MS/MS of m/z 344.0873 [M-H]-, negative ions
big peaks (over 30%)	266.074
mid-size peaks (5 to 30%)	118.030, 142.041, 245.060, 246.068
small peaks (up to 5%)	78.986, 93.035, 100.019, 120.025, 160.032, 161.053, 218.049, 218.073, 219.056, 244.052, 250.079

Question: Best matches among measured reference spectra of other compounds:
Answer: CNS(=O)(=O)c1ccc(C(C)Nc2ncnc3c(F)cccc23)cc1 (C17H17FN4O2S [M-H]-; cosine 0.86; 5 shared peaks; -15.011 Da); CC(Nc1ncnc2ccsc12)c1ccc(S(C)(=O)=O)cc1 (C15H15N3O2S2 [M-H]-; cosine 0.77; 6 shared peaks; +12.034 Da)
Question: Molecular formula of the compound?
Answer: C17H16FN3O2S
Question: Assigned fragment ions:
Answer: 250.079 C15H9FN3-; 142.041 C8H4N3-
Question: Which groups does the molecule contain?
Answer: sulfone; benzene ring; pyrimidine; aryl fluoride
Question: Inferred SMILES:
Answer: CC(Nc1ncnc2c(F)cccc12)c1ccc(S(C)(=O)=O)cc1
Question: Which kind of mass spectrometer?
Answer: Bruker timsTOF Pro 2
Question: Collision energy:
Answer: 60 eV
Question: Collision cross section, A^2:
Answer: 183.4
